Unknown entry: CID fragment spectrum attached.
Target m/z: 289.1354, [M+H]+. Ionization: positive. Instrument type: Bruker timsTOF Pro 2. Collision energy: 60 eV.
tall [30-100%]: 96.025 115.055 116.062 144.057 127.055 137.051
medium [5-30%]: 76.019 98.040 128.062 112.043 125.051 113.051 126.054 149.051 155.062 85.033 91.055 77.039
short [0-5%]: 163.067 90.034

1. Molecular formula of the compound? C16H17FN2O2
2. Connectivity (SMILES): COc1cccc(C2CC(O)CN2c2ncccc2F)c1
